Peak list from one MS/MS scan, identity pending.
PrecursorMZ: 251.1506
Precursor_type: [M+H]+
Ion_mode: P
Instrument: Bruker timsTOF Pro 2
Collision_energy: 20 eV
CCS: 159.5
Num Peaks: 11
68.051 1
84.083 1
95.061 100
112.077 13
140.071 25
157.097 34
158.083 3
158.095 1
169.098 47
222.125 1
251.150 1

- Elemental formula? C12H18N4O2
- SMILES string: Cc1n[nH]cc1CNC(=O)C1(C)CCCNC1=O
